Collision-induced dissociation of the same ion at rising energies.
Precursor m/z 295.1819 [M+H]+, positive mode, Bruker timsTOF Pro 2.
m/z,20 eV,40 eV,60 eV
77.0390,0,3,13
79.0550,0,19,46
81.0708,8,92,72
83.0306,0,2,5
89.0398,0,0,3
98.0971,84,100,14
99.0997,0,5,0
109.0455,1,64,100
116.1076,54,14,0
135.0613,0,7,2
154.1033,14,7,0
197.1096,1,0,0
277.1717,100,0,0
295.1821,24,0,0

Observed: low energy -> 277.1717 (C16H22FN2O+) base peak; high energy -> 109.0455 (C7H6F+) base peak.
{"fragments": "277.1717 C16H22FN2O+; 154.1033 C9H13FN+; 116.1076 C6H14NO+; 109.0455 C7H6F+; 98.0971 C6H12N+; 81.0708 C6H9+; 77.0390 C6H5+", "formula": "C16H23FN2O2", "smiles": "O=C(NCCCc1cccc(F)c1)NCC1CCCC1O", "name": "1-[3-(3-fluorophenyl)propyl]-3-[(2-hydroxycyclopentyl)methyl]urea"}
